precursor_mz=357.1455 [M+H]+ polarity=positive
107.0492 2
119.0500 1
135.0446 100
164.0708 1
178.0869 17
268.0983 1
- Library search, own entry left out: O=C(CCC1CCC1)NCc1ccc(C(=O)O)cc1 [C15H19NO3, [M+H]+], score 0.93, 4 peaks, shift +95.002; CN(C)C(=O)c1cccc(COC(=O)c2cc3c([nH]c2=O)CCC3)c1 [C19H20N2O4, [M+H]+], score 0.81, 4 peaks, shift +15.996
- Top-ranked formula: C19H20N2O5
- Note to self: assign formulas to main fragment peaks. 178.0869 C10H12NO2+, 135.0446 C8H7O2+
- Substructures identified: carboxylic acid, amide, tertiary amine, benzene ring
- SMILES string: CN(CC(=O)Nc1ccc2c(c1)OCCO2)Cc1cccc(C(=O)O)c1
- Which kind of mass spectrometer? Bruker timsTOF Pro 2
- Energy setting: 40 eV
- Collision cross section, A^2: 185.4
